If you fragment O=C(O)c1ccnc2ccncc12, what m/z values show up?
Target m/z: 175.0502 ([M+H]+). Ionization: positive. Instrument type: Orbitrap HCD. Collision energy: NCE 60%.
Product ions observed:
51.0227 8
75.0226 7
77.0383 7
78.0335 26
92.0492 3
95.0489 8
96.0441 68
102.0336 43
103.0414 24
104.0492 53
120.0442 7
129.0445 70 C8H5N2+
130.0524 14 C8H6N2+
131.0602 100 C8H7N2+
147.0552 14 C8H7N2O+
175.0504 22 C9H7N2O2+
